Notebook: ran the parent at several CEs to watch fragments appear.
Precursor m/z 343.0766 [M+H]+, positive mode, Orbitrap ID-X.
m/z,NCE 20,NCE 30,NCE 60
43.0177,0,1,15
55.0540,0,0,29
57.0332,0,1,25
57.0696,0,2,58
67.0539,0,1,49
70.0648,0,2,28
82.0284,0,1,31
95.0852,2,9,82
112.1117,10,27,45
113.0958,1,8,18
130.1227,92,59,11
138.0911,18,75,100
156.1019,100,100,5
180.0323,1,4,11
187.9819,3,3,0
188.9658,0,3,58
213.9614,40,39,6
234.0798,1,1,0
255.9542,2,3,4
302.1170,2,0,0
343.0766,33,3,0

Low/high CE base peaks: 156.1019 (C8H14NO2+) / 138.0911 (C8H12NO+).
Anyone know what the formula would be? C13H19BrN4O2. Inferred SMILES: CC1(C)CN(C(=O)NCc2ncc(Br)cn2)CCC1O.
